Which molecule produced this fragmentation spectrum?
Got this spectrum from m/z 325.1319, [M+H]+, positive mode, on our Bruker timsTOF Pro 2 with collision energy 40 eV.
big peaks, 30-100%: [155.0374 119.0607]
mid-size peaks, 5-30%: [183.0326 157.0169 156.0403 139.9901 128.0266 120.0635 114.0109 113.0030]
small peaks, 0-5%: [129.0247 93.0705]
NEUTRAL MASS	324.1241
PRECURSOR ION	C16H22ClN2O3+
FRAGMENTS	157.0169 C6H6ClN2O+, 155.0374 C7H8ClN2+, 139.9901 C6H3ClNO+, 119.0607 C7H7N2+, 114.0109 C5H5ClN+
FORMULA	C16H21ClN2O3
RDBE	7
GROUPS	amide, pyridine, aryl chloride
SMILES	CCOC1CC(NC(=O)c2ccncc2Cl)C12CCOCC2
